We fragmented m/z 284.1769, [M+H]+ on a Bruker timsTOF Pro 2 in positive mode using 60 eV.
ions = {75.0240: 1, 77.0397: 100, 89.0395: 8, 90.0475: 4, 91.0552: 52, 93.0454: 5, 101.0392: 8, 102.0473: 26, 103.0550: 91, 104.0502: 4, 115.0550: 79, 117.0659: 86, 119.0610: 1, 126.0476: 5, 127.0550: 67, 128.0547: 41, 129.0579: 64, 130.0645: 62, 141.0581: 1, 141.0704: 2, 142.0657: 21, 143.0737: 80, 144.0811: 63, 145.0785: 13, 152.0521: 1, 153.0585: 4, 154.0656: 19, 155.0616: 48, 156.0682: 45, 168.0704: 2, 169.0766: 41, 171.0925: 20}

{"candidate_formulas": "C11H23F2N3O3 (-4.0 ppm), C17H21N3O (+4.1 ppm), C12H27FNO3P (-5.8 ppm), C14H25N3OS (-7.8 ppm), C12H21F4N3 (+8.7 ppm); 14 CHNOPSFCl formulas within 10 ppm", "formula": "C17H21N3O", "fragments": "155.0616 C10H7N2+, 144.0811 C10H10N+, 143.0737 C10H9N+, 130.0645 C9H8N+, 129.0579 C9H7N+, 103.0550 C8H7+, 91.0552 C7H7+, 77.0397 C6H5+", "name": "3-cyclopropyl-N-{1-[3-(1H-pyrazol-1-yl)phenyl]ethyl}propanamide", "smiles": "CC(NC(=O)CCC1CC1)c1cccc(-n2cccn2)c1"}
